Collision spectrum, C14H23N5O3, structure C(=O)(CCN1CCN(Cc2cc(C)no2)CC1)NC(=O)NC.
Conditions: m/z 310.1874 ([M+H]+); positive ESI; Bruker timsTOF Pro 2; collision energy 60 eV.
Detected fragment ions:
**HIGH** 96.0452 / 97.0768 / 98.0848 / 99.0560
**MID** 82.0668 / 83.0614 / 84.0696 / 99.0932 / 109.0768 / 110.0612 / 111.0566 / 111.0928 / 123.0908 / 141.0647 / 151.0893
**LOW** 68.0511 / 69.9944 / 80.0491 / 95.0611
Collision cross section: 176.6
